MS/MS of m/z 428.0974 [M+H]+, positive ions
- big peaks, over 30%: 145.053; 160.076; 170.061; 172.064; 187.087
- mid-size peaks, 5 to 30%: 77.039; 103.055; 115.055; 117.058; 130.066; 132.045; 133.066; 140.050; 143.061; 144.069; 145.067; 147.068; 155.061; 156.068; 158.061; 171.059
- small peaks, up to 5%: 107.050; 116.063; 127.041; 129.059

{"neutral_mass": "427.0895", "formula": "C21H22BrN3O2", "groups": "methoxy; tertiary amine; benzene ring; morpholine; pyrazole; aryl bromide", "smiles": "COc1ccc(-c2n[nH]cc2CN2CCOC(c3ccccc3Br)C2)cc1", "instrument": "Bruker timsTOF Pro 2", "collision_energy": "60 eV", "ccs": "187.2"}
